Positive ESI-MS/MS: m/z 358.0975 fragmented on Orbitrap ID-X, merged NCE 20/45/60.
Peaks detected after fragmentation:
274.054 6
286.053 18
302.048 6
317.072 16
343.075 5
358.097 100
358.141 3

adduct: [M+H]+
fragments: 343.075 C15H10F5N3O+
formula: C16H12F5N3O
groups: methoxy, benzene ring, pyrazole, pyrimidine, trifluoromethyl, aryl fluoride
smiles: COc1ccc(-c2c(C)nn3c(C(F)(F)F)cc(C)nc23)c(F)c1F
